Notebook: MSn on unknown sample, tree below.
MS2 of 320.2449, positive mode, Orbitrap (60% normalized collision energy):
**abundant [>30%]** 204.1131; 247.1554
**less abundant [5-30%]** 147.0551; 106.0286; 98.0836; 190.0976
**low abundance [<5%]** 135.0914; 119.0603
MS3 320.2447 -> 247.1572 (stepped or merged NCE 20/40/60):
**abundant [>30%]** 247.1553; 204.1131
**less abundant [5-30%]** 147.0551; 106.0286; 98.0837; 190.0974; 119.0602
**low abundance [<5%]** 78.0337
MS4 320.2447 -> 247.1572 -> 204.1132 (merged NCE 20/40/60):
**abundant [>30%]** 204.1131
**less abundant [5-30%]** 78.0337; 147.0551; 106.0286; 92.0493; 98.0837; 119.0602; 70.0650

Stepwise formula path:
C17H30N5O+ -(C4H11N)-> C13H19N4O+ -(C2H5N)-> C11H14N3O+
In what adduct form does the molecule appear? [M+H]+. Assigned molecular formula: C17H29N5O. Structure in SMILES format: CCN(CC)CCNC(=O)c1ccc(N2CCN(C)CC2)nc1.
